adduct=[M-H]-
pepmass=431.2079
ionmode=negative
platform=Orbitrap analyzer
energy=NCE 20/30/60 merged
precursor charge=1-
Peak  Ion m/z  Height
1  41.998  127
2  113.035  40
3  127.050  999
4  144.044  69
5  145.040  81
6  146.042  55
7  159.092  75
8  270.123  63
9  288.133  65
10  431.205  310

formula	C25H28N4O3
groups	amide; methoxy; benzene ring; indole
smiles	CCC(NC(=O)c1cc2cc(OC)ccc2n1C)C(=O)NCCc1c[nH]c2ccccc12
